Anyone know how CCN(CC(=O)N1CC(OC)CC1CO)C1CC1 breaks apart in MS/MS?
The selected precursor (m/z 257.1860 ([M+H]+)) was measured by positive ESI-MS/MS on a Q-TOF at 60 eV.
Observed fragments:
68.0501; 3
70.0663; 13
82.0660; 9
83.0740; 4
98.0970; 100
CCS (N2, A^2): 156.6
